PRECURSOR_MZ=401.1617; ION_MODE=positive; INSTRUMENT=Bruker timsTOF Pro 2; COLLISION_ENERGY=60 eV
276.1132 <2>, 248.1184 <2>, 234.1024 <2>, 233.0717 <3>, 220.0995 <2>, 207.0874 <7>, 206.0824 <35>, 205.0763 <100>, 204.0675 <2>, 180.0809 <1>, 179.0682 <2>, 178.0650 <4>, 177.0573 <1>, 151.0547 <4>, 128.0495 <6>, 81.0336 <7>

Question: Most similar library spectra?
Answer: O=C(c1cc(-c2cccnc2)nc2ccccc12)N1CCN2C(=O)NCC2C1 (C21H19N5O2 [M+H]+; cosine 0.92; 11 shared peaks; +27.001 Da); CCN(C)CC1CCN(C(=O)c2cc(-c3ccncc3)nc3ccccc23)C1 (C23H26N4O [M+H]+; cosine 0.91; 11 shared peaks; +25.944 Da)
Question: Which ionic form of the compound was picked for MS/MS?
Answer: [M+H]+
Question: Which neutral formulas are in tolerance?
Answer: C12H23ClF2N8O3 (-1.4 ppm), C23H20N4O3 (+2.2 ppm), C19H28O7S (-2.9 ppm), C16H27ClF2N2O5 (-8.1 ppm); 133 CHNOPSFCl formulas within 10 ppm
Question: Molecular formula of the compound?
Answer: C23H20N4O3
Question: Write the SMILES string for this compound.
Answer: CN(CC(=O)NCc1ccco1)C(=O)c1cc(-c2cccnc2)nc2ccccc12
